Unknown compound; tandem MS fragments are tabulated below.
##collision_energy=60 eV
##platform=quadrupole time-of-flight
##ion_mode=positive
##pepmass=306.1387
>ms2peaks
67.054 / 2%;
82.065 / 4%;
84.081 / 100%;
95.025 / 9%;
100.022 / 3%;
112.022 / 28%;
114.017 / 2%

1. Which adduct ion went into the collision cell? [M+H]+
2. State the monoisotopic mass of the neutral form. 305.1310
3. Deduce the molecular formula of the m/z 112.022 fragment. C5H6NS+
4. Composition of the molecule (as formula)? C14H19N5OS
5. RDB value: 8
6. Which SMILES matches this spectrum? O=C(NCCc1nccs1)c1ccn(C2CCCNC2)n1
